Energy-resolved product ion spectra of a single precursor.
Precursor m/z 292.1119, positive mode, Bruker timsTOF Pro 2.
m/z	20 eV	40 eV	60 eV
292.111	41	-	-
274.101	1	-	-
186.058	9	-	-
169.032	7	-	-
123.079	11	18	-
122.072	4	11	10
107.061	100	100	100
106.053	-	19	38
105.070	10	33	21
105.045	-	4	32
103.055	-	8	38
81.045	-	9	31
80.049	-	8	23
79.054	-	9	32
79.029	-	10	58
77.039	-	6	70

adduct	[M+H]+
formula	C14H17N3O2S
smiles	c1ccc(S(=O)(=O)NC(C)c2cnccn2)c(CC)c1
name	2-ethyl-N-[(1R)-1-(pyrazin-2-yl)ethyl]benzene-1-sulfonamide
